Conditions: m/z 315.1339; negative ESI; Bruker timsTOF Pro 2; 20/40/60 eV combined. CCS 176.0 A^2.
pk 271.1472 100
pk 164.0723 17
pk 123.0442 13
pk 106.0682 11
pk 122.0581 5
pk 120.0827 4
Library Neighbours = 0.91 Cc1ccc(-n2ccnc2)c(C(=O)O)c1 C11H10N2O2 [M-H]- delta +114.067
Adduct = [M-H]-
Formula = C17H20N2O4
Fragments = 271.1472 C16H19N2O2-, 164.0723 C9H10NO2-, 120.0827 C8H10N-, 106.0682 C7H8N-
Groups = carboxylic acid; amide; benzene ring
Smiles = Cc1noc(C)c1C(C)CC(=O)Nc1ccccc1CC(=O)O
